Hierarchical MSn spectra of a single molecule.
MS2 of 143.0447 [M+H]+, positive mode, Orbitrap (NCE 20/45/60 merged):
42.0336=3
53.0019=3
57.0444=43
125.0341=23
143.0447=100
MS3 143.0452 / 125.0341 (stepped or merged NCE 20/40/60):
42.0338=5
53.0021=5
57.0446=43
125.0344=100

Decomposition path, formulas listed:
C5H7N2O3+, minus H2O gives C5H5N2O2+
formula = C5H6N2O3
smiles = Cn1[nH]cc(C(=O)O)c1=O
